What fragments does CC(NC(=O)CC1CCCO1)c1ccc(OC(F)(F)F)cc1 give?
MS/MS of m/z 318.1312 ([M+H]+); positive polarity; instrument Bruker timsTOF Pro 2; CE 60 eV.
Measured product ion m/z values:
+++ [30-100%] | 77.0399, 103.0552
++ [5-30%] | 68.9959 [C3HO2+], 102.0472, 189.0532 [C9H8F3O+]
+ [0-5%] | 71.0504 [C4H7O+], 123.0614, 149.0405
CCS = 174.8
